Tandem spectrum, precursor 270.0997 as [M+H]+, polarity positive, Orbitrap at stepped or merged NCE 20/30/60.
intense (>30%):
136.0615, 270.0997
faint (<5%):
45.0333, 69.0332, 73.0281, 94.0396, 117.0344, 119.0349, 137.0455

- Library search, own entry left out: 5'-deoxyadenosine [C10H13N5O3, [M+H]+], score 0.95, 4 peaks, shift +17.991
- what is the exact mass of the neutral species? 269.0924
- Which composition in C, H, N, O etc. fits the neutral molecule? C10H12FN5O3
- Annotate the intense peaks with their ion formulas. 136.0615 C5H6N5+, 45.0333 C2H5O+
- Any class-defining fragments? 136.0615 = protonated adenine
- Structure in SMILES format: Nc1ncnc2c1ncn2C1OC(CO)C(O)C1F
